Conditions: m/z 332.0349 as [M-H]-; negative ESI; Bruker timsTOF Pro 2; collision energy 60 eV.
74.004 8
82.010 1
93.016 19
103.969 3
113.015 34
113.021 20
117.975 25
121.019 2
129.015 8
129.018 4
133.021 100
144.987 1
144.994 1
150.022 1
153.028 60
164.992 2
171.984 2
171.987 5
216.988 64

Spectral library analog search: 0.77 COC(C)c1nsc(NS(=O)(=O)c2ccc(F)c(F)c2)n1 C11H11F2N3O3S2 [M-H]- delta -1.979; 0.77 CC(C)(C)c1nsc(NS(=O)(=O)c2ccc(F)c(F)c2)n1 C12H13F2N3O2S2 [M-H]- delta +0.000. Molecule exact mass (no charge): 333.0417. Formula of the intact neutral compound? C12H13F2N3O2S2. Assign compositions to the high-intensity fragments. 171.987 C6H3FNO2S-; 113.021 C6H3F2-. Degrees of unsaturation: 7. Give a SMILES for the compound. CC(C)(C)c1nnc(NS(=O)(=O)c2c(F)cccc2F)s1.
